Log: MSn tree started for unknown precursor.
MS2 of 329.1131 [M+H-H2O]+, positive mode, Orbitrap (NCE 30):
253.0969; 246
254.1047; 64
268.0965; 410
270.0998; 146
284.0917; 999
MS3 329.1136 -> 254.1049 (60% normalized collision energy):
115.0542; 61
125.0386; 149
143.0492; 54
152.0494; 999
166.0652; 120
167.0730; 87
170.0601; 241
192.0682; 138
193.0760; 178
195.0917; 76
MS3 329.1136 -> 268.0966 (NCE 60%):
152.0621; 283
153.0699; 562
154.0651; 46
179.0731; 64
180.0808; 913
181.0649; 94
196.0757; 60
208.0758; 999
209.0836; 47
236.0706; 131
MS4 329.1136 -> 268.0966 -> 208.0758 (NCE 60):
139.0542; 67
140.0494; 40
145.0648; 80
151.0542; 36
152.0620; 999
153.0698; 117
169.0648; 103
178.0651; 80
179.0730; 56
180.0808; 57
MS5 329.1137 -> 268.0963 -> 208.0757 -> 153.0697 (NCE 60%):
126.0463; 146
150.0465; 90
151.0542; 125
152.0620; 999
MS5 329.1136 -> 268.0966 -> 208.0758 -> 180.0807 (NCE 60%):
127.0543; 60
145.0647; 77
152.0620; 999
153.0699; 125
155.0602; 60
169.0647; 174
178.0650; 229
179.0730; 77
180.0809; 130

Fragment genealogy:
C17H17N2O5+ -(C2H3O3)-> C15H14N2O2+
C17H17N2O5+ -(CH3NO2)-> C16H14NO3+ -(C2H4O2)-> C14H10NO+ -(C2HNO)-> C12H9+
C17H17N2O5+ -(CH3NO2)-> C16H14NO3+ -(C2H4O2)-> C14H10NO+ -(CO)-> C13H10N+
Question: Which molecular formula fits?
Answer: C17H18N2O6
Question: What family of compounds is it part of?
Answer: Pyridines and derivatives / Hydropyridines
Question: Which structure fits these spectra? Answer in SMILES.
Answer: COC(=O)C1=C(C)NC(C)=C(C(=O)OC)C1c1ccccc1[N+](=O)[O-]
Question: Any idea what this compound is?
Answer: nifedipine
